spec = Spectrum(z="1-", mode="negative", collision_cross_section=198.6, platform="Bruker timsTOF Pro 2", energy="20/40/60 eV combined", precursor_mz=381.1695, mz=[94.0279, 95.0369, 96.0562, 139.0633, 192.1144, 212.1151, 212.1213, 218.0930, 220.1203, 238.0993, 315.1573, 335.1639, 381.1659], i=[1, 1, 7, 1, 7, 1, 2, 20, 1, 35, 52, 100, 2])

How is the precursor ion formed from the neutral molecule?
[M+HCOO]-
List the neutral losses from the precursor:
CH2O2 (formic acid from the adduct) to 335.1639
Based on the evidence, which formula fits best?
C15H21FN6O2
Structure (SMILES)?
Cc1cc(CN2CC(F)CC2CNC(=O)Nc2cnn(C)c2)on1
